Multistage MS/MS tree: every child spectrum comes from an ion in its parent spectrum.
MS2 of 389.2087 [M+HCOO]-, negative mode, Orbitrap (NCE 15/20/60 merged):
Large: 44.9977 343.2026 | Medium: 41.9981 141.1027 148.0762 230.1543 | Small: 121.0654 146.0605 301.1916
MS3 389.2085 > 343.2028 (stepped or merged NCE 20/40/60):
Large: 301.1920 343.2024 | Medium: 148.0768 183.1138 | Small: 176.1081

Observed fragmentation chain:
C21H29N2O5- -(CH2O2)-> C20H27N2O3-
Formula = C20H28N2O3
Smiles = CCc1cccc2c1OCCC2NC(=O)C1(NC(C)=O)CCCCC1
Name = 1-acetamido-N-(8-ethyl-3,4-dihydro-2H-1-benzopyran-4-yl)cyclohexane-1-carboxamide
